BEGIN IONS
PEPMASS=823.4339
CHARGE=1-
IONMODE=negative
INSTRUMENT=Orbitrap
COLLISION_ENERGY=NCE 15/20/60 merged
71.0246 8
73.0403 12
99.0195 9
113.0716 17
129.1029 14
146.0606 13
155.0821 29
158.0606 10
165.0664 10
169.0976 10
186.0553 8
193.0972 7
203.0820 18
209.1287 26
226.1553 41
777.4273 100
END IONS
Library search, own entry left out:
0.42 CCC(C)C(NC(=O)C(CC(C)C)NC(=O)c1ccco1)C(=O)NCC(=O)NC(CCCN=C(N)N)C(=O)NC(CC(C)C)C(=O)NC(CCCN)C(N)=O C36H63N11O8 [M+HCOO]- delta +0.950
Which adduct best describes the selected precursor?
[M+HCOO]-
Candidate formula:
C40H58N8O8
Note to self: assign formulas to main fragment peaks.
777.4273 C40H57N8O8-
Metabolite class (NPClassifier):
Amino acids and Peptides > Oligopeptides
Name:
Heterophyllin B
Give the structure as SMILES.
N1C(=O)C2CCCN2C(=O)C2CCCN2C(=O)C2CCCN2C(=O)C(CC(C)C)NC(=O)CNC(=O)CNC(=O)C(Cc2ccccc2)NC(=O)C1C(C)CC
Reported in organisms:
Pseudostellaria heterophylla, Stellaria palustris
